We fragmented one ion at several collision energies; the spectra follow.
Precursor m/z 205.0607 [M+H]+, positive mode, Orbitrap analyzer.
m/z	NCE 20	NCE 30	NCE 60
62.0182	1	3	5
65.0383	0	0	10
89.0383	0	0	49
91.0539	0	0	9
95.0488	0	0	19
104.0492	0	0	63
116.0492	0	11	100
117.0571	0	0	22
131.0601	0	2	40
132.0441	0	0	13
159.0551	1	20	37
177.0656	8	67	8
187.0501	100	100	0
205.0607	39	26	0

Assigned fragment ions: 187.0501 C10H7N2O2+, 177.0656 C9H9N2O2+, 159.0551 C9H7N2O+, 131.0601 C8H7N2+, 95.0488 C6H7O+, 89.0383 C7H5+
Best-fit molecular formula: C10H8N2O3
Proposed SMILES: O=C(O)c1cccc(-n2cc[nH]c2=O)c1
